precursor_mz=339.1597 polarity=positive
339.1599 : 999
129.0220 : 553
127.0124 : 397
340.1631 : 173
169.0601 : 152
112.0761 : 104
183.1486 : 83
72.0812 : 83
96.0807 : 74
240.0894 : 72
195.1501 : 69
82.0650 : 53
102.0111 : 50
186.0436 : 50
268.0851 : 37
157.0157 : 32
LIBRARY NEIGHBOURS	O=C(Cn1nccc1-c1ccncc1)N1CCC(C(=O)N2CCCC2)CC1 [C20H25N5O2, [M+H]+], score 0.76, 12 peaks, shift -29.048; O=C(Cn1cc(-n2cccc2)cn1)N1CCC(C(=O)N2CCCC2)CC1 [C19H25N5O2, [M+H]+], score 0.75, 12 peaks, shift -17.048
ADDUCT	[M+H]+
FORMULA	C16H23ClN4O2
PRECURSOR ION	C16H24ClN4O2+
SMILES	Cc1c(Cl)cnn1CC(=O)N1CCC(C(=O)N2CCCC2)CC1
INSTRUMENT	Bruker timsTOF Pro 2
COLLISION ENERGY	20/40/60 eV combined
CCS	271.7
